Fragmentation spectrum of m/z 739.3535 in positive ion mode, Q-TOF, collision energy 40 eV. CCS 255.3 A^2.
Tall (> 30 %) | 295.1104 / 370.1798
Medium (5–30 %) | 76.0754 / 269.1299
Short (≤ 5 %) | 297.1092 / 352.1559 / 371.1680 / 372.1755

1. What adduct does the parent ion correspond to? [2M+H]+
2. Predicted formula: C17H27N3O4S
3. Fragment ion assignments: 370.1798 C17H28N3O4S+, 295.1104 C14H19N2O3S+, 76.0754 C3H10NO+
4. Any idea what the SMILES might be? CCS(=O)(=O)c1ccc(N2CCC(NC(=O)NC(C)CO)CC2)cc1
